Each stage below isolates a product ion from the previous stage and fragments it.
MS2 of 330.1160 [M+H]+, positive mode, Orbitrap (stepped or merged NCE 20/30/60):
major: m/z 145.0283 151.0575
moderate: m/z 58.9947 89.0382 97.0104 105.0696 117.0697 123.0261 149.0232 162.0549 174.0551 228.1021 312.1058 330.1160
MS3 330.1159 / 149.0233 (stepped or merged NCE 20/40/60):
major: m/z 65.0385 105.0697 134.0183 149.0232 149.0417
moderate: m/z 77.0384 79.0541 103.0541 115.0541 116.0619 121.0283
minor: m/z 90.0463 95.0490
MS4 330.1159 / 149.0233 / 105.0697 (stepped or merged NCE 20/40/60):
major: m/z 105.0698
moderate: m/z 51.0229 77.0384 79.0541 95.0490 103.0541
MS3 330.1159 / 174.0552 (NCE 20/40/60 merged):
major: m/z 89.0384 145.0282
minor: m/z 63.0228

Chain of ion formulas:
C18H20NO3S+, minus C8H12OS gives C10H8NO2+
Formula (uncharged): C18H19NO3S. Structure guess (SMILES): O=C(NCCC(CCO)c1cccs1)c1cc2ccccc2o1.
